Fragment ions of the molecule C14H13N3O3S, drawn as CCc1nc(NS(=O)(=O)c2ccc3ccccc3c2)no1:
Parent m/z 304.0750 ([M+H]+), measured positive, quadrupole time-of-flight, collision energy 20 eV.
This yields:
(127.0546,25) [C10H7+] (142.0657,5) (155.0606,4) (158.0603,3) (169.0765,5) (182.0717,3) (184.0877,100) (185.0716,4) (191.0167,16) [C10H7O2S+] (210.0664,2) (230.0383,5) [C11H8N3OS+] (238.0981,3) (248.0497,20) [C11H10N3O2S+] (304.0755,41) [C14H14N3O3S+]
CCS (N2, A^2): 169.5
